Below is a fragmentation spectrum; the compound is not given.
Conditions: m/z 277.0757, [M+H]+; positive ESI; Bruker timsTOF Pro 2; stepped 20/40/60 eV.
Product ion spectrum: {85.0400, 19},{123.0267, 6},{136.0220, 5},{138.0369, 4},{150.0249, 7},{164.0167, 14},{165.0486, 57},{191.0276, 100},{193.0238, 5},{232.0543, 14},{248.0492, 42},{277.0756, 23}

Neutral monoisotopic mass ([M+H]+): 277.0757 - 1.0073 = 276.0684 Da
Got 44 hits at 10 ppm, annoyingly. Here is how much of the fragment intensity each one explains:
C6H11F3N4O5 +1.0 ppm, 71%
C12H12N4O2S +1.2 ppm, 98%
C11H14ClFN2O3 +2.6 ppm, 87%
C10H14FN2O4P +3.3 ppm, 87%
C7H12F4N4OS +5.9 ppm, 92%
We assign C12H12N4O2S, which fits the MS/MS peaks best (+1.2 ppm; RDBE = 9).
Explained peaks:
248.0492 C11H10N3O2S+, loss of CH3N
232.0543 C11H10N3OS+, loss of formamide (or NH3 + CO) (CH3NO)
191.0276 C9H7N2OS+, loss of C3H6N2O
165.0486 C8H9N2S+, loss of C4H4N2O2
85.0400 C3H5N2O+, loss of C9H8N2OS
Match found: C12H12N4O2S / O=C(Nc1nc2ccc(C)cc2s1)C1CNC(=O)N1
